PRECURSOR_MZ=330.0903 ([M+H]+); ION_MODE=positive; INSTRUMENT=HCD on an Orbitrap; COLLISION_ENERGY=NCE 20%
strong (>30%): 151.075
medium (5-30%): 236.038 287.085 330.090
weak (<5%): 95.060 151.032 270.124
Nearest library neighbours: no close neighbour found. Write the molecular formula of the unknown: C16H15N3O3S. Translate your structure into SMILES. COc1cc(CSc2nc(=O)n3ccccc3n2)cc(OC)c1.
